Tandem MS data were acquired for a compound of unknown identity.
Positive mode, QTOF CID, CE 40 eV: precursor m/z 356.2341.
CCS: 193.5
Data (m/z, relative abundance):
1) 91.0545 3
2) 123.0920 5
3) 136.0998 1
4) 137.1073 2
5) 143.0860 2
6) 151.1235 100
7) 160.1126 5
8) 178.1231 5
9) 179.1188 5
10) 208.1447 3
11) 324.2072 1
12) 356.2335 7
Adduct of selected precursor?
[M+H]+
Which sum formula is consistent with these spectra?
C21H29N3O2
Assigned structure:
c1cccc(C2(CO)CCN(C(=O)Cc3c(CC)nn(C)c3CC)C2)c1
Compound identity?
2-(3,5-diethyl-1-methyl-1H-pyrazol-4-yl)-1-[3-(hydroxymethyl)-3-phenylpyrrolidin-1-yl]ethan-1-one
